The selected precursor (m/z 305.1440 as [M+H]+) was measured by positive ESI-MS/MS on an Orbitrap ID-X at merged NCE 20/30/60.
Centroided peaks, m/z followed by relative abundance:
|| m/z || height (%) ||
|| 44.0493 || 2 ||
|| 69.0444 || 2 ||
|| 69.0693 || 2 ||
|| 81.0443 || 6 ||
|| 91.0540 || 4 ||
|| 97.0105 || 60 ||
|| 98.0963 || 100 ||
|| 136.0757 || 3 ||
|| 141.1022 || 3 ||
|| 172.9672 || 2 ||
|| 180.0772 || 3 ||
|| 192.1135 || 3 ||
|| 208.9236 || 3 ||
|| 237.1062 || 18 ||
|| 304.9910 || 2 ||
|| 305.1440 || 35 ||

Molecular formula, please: C15H20N4OS
Which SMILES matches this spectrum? O=C(NCc1cccs1)N1CCC(Cn2ccnc2)CC1
